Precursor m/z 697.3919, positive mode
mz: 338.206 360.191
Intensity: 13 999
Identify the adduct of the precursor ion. [2M+Na]+
What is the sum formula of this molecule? C17H27N3O4
Q: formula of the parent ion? C34H54N6NaO8+
Instrument: Bruker timsTOF Pro 2
Collision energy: 40 eV
CCS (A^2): 267.7
